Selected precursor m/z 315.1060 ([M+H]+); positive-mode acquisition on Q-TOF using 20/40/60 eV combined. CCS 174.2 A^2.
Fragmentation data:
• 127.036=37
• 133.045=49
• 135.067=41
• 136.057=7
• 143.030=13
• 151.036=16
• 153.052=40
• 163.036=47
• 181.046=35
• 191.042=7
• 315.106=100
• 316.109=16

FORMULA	C16H12F2N4O
SMILES	Cc1cncnc1-c1noc(C2CC2c2ccc(F)cc2F)n1
